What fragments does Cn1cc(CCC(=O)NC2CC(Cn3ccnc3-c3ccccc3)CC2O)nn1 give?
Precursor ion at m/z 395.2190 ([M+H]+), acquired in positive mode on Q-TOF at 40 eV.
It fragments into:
82.066 Th / 0.05 C5H8N+, 96.082 Th / 0.05 C6H10N+, 110.061 Th / 0.23 C6H8NO+, 127.088 Th / 0.08, 137.083 Th / 0.34 C6H9N4+, 138.068 Th / 1.00 C6H8N3O+, 145.077 Th / 0.98 C9H9N2+, 157.077 Th / 0.11 C10H9N2+, 185.108 Th / 0.12 C12H13N2+, 223.133 Th / 0.14, 240.125 Th / 0.05, 241.135 Th / 0.15 C15H17N2O+, 282.161 Th / 0.06 C17H20N3O+, 284.140 Th / 0.08 C16H18N3O2+, 367.214 Th / 0.05, 395.220 Th / 0.10 C21H27N6O2+
CCS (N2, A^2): 191.1
